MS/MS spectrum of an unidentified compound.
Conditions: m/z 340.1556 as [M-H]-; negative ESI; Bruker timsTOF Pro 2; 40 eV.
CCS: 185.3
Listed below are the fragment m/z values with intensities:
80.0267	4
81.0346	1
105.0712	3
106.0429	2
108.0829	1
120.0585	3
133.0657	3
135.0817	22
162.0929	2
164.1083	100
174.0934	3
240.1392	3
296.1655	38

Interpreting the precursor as [M-H]- gives M = 340.1556 + 1.0073, i.e. 341.1629 Da.
Mass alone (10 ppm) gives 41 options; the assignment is C20H23NO4, error +0.5 ppm, RDBE 10.
Given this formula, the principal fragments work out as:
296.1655 C19H22NO2-, loss of carbon dioxide (CO2)
164.1083 C10H14NO-, loss of C10H8O3
135.0817 C9H11O-, loss of C11H11NO3
133.0657 C9H9O-, loss of C11H13NO3
80.0267 C5H4O-, loss of C15H18NO3
Solution: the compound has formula C20H23NO4 and SMILES CC(C(=O)N1CCC(Cc2occc2C(=O)O)CC1)c1ccccc1.
